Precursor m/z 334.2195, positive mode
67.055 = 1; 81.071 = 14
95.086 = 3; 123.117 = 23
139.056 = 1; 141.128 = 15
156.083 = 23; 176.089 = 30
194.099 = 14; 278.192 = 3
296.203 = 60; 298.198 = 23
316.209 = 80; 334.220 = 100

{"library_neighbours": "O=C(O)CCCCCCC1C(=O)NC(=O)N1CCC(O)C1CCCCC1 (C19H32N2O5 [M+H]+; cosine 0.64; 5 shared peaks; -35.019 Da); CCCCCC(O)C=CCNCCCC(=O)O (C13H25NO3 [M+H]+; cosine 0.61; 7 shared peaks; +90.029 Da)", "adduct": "[M+H]+", "formula": "C17H29F2NO3", "neutral_losses": "H2O (water) to 316.209", "smiles": "O=C(NC(CCO)C1CCCCC1)C(F)(F)C1(O)CCCCC1", "instrument": "Bruker timsTOF Pro 2", "collision_energy": "20 eV", "ccs": "178.1"}
